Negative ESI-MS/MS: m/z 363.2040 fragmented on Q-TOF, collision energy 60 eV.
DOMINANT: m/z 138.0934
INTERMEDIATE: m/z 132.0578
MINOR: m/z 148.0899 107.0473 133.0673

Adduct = [M+HCOO]-
Neutral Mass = 318.2056
Candidate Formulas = C17H26N4O2 (+0.7 ppm), C14H27FN4O3 (-2.9 ppm), C16H30O6 (+4.9 ppm); 14 CHNOPSFCl formulas within 10 ppm
Formula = C17H26N4O2
Groups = amide; alcohol
Smiles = Cn1cnnc1C1CC(O)C(CNC(=O)C2CC3(CCC3)C2)C1
